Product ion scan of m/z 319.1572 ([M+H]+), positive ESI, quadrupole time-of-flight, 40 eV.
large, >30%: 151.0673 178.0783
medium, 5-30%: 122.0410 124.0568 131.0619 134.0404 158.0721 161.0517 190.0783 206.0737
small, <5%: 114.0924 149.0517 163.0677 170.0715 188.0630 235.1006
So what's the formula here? C16H19FN4O2
Canonical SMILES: CC(C)(C)C(=O)NCC(=O)Nc1cnn(-c2ccccc2F)c1
